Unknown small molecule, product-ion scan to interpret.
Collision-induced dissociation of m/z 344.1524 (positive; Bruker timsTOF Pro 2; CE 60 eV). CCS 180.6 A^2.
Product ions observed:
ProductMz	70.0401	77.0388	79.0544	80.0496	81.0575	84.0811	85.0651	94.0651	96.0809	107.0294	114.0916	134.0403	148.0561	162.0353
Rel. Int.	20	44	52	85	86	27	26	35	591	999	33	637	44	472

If [M+H]+ is correct, the neutral compound is 344.1524 - 1.0073 = 343.1451 Da.
Taking C17H18FN5O2 from the 51 candidates at 10 ppm (+2.0 ppm error, RDBE 11).
Observed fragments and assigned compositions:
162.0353 C9H5FNO+, loss of C8H14N4O
134.0403 C8H5FN+, loss of C9H14N4O2
114.0916 C6H12NO+, loss of C11H7FN4O
96.0809 C6H10N+, loss of C11H9FN4O2
94.0651 C6H8N+, loss of C11H11FN4O2
80.0496 C5H6N+, loss of C12H13FN4O2
79.0544 C6H7+, loss of C11H12FN5O2
77.0388 C6H5+, loss of C11H14FN5O2; phenyl
What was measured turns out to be O=C(c1cc2cc(F)ccc2[nH]1)N1CCCC(O)(Cn2ccnn2)C1, i.e. C17H18FN5O2.
